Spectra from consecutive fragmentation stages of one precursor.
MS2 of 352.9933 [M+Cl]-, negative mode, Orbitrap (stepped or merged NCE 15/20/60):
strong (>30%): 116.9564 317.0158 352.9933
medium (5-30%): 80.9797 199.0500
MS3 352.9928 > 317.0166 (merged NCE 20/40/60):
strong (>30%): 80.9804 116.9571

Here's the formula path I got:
C15H11Cl2N2O2S- -(ClH)-> C15H10ClN2O2S-
formula	C15H11ClN2O2S
smiles	O=C(NCc1cncc(-c2ccoc2)c1)c1ccc(Cl)s1
